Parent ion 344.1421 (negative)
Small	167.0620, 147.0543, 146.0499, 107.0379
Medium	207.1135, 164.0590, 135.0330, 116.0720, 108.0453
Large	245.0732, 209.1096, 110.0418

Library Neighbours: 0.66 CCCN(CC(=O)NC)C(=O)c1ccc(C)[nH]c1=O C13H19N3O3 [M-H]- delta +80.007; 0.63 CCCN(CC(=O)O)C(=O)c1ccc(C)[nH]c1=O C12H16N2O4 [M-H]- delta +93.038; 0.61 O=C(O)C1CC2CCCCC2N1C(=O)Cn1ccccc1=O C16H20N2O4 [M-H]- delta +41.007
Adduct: [M-H]-
Neutral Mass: 345.1489
Formula: C18H20FN3O3
Precursor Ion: C18H19FN3O3-
Groups: amide, benzene ring, pyridine, aryl fluoride
Smiles: Cc1ccc(C(=O)N(CC(=O)Nc2ccc(F)cc2)C(C)C)c(=O)[nH]1
Instrument: Bruker timsTOF Pro 2
Collision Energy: 40 eV
Ccs: 182.2
